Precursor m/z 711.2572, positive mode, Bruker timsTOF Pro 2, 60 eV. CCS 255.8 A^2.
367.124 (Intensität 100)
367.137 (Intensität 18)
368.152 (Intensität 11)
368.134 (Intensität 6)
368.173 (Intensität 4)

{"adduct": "[2M+Na]+", "formula": "C16H19F3N2O3", "smiles": "O=C(CN1CCC(C(F)(F)F)CC1)NCc1cccc2c1OCO2"}
